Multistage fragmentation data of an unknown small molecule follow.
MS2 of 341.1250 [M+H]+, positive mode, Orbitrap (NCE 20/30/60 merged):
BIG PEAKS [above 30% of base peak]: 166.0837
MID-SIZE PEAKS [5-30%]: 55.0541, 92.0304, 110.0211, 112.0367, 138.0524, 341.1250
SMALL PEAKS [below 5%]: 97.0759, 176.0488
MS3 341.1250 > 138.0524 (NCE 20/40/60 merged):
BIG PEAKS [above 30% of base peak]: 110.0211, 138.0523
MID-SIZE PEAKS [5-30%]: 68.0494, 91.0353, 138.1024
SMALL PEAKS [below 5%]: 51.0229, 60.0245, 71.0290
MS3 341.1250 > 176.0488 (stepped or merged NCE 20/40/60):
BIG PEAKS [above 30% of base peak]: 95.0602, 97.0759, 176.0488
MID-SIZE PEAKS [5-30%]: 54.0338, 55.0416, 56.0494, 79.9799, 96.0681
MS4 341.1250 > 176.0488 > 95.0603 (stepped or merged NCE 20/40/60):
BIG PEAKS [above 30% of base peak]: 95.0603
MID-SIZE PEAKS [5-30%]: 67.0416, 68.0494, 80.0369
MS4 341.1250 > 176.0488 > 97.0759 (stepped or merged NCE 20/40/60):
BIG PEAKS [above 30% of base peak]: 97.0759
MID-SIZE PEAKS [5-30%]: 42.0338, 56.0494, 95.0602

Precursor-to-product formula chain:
C12H20F3N4O2S+ -(C7H13N3O2S)-> C5H7F3N+
C12H20F3N4O2S+ -(C7H10F3N)-> C5H10N3O2S+ -(H3NO2S)-> C5H7N2+
C12H20F3N4O2S+ -(C7H10F3N)-> C5H10N3O2S+ -(HNO2S)-> C5H9N2+
1. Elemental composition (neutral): C12H19F3N4O2S
2. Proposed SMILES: O=S(=O)(NC1CCN(CC(F)(F)F)CC1)c1c(C)cnn1C
